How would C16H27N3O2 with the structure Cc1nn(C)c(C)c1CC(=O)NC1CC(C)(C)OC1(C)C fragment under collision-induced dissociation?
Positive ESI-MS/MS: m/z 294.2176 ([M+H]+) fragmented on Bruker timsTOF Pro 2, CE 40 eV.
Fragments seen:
       m/z  abundance
---------------------
    67.055          2
    82.065          2
   109.102          8
   123.092        100
   126.128          4
   151.087         11
   168.114          3
   294.219         11
